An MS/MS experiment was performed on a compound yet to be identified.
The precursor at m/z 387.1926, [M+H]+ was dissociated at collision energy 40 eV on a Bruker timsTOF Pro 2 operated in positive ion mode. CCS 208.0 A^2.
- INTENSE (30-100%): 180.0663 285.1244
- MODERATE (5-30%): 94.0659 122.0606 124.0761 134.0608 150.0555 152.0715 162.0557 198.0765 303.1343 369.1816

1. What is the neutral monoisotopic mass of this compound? 386.1842
2. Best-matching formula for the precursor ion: C21H27N2O5+
3. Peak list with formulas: 369.1816 C21H25N2O4+, 303.1343 C16H19N2O4+, 285.1244 C16H17N2O3+, 180.0663 C9H10NO3+, 162.0557 C9H8NO2+, 152.0715 C8H10NO2+, 150.0555 C8H8NO2+, 124.0761 C7H10NO+
4. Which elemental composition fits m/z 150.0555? C8H8NO2+
5. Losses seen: H2O (water) to 369.1816
6. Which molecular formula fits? C21H26N2O5
7. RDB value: 10
8. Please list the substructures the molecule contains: amide; benzene ring
9. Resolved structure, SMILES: Cc1cc(NC(=O)c2coc(C3CCOCC3)n2)ccc1OC1CCOCC1
